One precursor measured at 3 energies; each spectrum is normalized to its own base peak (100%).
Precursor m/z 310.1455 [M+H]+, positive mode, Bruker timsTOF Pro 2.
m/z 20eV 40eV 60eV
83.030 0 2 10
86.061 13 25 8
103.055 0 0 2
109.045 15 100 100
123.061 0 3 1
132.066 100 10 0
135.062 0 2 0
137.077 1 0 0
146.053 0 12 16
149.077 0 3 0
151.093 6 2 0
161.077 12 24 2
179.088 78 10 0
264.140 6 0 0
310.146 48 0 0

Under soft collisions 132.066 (C5H10NO3+) leads; under hard collisions 109.045 (C7H6F+) leads.
Fragments	179.088 C11H12FO+, 161.077 C11H10F+, 146.053 C10H7F+, 132.066 C5H10NO3+, 109.045 C7H6F+, 86.061 C4H8NO+
Formula	C16H20FNO4
Smiles	CC(CC(=O)N1CCOC(C(=O)O)C1)Cc1cccc(F)c1
